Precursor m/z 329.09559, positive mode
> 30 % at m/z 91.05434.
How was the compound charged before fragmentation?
[M+H]+
Formula:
C17H16N2O3S
Elucidated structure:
CCOC(=O)c1sc(C)c2c(=O)n(Cc3ccccc3)cnc12
Instrument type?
Orbitrap ID-X
Collision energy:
60% (normalized)
